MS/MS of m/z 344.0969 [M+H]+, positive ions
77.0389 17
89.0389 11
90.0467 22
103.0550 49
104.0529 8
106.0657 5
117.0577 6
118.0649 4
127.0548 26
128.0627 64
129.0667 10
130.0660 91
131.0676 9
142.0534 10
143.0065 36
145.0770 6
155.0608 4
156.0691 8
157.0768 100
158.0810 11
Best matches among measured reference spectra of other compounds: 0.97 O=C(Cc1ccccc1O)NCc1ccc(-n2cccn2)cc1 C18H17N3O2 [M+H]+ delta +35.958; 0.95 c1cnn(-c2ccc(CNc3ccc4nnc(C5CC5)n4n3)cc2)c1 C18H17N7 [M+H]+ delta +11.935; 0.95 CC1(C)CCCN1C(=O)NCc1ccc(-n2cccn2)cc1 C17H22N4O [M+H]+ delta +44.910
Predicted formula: C18H15ClFN3O
MS2 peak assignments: 143.0065 C7H5ClF+, 89.0389 C7H5+, 77.0389 C6H5+
Interpret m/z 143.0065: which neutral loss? C11H11N3O
Which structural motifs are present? amide; benzene ring; pyrazole; aryl fluoride; aryl chloride
Annotated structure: O=C(Cc1c(F)cccc1Cl)NCc1ccc(-n2cccn2)cc1
Instrument: Bruker timsTOF Pro 2
CE: 60 eV
Collision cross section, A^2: 185.8
